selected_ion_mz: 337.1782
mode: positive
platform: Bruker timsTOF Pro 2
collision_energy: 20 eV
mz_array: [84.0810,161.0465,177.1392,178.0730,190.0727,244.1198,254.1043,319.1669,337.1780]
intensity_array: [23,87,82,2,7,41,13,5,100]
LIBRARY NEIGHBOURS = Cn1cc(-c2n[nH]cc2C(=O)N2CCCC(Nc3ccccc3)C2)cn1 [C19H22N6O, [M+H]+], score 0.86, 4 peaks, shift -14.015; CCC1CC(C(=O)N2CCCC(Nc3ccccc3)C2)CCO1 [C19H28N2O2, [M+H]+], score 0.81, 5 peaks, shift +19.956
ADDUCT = [M+H]+
NEUTRAL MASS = 336.1699
FORMULA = C18H20N6O
DIAGNOSTIC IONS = 84.0810 = tetrahydropyridinium (piperidine type)
GROUPS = amide; aniline nitrogen; benzene ring; piperidine; pyrimidine
NAME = 1-[4-(phenylamino)piperidin-1-yl]-2-{[1,2,4]triazolo[1,5-a]pyrimidin-2-yl}ethan-1-one
SMILES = c1ccnc2nc(CC(=O)N3CCC(Nc4ccccc4)CC3)nn12
